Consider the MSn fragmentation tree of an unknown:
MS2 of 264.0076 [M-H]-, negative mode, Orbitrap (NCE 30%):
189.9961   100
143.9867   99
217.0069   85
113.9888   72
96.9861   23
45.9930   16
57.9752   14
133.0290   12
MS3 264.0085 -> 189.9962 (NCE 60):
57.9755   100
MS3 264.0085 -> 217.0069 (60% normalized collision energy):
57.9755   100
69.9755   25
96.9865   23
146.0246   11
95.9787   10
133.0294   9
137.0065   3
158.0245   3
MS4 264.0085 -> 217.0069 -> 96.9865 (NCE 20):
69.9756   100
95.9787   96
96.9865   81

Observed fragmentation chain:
C10H6N3O4S- -(HNO2)-> C10H5N2O2S- -(C7H4O2)-> C3HN2S-
1. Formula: C10H7N3O4S
2. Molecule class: Benzoic acids and derivatives
3. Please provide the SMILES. c1cccc(O)c1C(=O)Nc1ncc([N+](=O)[O-])s1
4. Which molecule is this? Tizoxanide
